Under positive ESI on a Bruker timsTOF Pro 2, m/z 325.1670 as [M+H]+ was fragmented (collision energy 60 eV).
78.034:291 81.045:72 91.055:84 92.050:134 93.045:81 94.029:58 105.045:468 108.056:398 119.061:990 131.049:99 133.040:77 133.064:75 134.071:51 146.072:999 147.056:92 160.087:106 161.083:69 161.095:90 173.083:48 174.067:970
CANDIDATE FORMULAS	C12H26Cl2N6 (+0.4 ppm), C18H20N4O2 (+3.4 ppm), C10H21F5N4O2 (+3.9 ppm), C14H26ClFN2O3 (-5.8 ppm), C17H24O6 (+7.5 ppm); 32 CHNOPSFCl formulas within 10 ppm
FORMULA	C18H20N4O2
FRAGMENTS	174.067 C9H8N3O+; 146.072 C8H8N3+; 133.064 C9H9O+; 131.049 C9H7O+; 91.055 C7H7+
SMILES	C(=O)(NCCOc1cccc(C)c1)c1cnc2cc(C)nn2c1C
